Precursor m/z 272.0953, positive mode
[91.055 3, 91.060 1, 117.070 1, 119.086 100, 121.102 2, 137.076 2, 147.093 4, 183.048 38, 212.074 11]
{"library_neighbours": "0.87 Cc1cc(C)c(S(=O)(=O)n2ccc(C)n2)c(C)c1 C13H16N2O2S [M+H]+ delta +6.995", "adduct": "[M+H]+", "formula": "C12H17NO4S", "precursor_ion": "C12H18NO4S+", "rdbe": "5", "smiles": "Cc1cc(C)c(S(=O)(=O)NCCC(=O)O)c(C)c1", "instrument": "Bruker timsTOF Pro 2", "collision_energy": "20 eV", "ccs": "157.3"}
